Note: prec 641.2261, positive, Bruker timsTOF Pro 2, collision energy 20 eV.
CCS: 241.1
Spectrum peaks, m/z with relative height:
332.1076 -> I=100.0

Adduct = [2M+Na]+
Neutral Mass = 309.1176
Formula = C16H17F2NO3
